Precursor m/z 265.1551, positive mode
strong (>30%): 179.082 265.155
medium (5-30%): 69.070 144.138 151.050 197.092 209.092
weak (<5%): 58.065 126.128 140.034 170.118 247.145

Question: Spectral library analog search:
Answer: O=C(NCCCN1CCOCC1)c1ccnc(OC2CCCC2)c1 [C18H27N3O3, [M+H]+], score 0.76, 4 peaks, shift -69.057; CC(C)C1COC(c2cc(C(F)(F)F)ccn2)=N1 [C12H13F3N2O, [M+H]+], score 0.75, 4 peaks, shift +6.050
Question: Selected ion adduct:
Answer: [M+H]+
Question: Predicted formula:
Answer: C14H20N2O3
Question: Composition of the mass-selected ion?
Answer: C14H21N2O3+
Question: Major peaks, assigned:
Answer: 209.092 C10H13N2O3+; 197.092 C9H13N2O3+; 179.082 C9H11N2O2+; 151.050 C7H7N2O2+; 144.138 C8H18NO+
Question: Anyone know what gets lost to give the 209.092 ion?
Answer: C4H8
Question: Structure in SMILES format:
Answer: CC(C)C1CN(C(=O)c2ncccc2O)CCCO1
Question: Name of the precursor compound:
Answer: 2-[2-(propan-2-yl)-1,4-oxazepane-4-carbonyl]pyridin-3-ol
Question: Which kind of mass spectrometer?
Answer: Orbitrap ID-X
Question: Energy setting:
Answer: NCE 20%
